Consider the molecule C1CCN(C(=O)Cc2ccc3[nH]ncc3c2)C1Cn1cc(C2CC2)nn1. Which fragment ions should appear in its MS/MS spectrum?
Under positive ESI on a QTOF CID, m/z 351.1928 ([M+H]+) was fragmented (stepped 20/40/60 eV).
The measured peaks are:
242.1303 | 100.0 C14H16N3O+ / 131.0610 | 32.0 C8H7N2+ / 84.0816 | 13.9 C5H10N+
Collision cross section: 176.6
